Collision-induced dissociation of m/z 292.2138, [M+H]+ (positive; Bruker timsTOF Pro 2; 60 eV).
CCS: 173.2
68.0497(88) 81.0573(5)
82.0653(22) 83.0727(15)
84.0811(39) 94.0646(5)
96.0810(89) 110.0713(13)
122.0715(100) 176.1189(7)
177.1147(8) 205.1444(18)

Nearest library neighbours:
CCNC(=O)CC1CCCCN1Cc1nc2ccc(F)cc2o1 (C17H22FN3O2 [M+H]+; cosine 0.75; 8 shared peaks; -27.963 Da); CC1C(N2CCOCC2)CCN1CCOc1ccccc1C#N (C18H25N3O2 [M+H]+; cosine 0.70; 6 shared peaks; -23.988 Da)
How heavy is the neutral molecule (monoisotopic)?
291.2059
Determine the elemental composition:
C15H25N5O
Main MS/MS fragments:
205.1444 C11H17N4+; 122.0715 C6H8N3+; 110.0713 C5H8N3+; 96.0810 C6H10N+; 84.0811 C5H10N+; 83.0727 C5H9N+; 82.0653 C5H8N+; 68.0497 C4H6N+
Proposed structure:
CCNC(=O)CC1CCCCN1Cc1nc(C2CC2)n[nH]1
Which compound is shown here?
2-{1-[(3-cyclopropyl-1H-1,2,4-triazol-5-yl)methyl]piperidin-2-yl}-N-ethylacetamide
